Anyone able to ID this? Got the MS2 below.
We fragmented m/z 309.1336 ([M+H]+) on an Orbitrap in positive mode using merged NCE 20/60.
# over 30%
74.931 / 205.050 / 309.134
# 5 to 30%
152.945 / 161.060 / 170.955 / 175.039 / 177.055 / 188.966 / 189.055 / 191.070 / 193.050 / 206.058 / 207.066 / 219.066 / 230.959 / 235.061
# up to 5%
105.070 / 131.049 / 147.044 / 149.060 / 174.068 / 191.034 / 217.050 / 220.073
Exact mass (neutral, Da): 308.1260. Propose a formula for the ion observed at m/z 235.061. C12H11O5+. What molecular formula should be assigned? C16H20O6. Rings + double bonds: 7. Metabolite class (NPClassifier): Shikimates and Phenylpropanoids; Coumarins. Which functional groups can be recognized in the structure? alcohol; methoxy; benzene ring. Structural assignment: COc1cc2oc(=O)ccc2c(OC)c1CC(O)C(C)(C)O. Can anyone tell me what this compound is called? Toddalolactone. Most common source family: Rutaceae.
